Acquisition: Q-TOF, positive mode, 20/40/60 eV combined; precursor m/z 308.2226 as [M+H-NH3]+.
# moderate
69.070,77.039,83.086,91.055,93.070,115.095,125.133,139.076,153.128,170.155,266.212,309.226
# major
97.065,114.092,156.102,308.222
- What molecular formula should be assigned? C18H32N2O3
- Putative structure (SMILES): CC1(C)CCCC(CC(=O)NC(CC(N)=O)C2CCOCC2)C1
- Known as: 3-[2-(3,3-dimethylcyclohexyl)acetamido]-3-(oxan-4-yl)propanamide
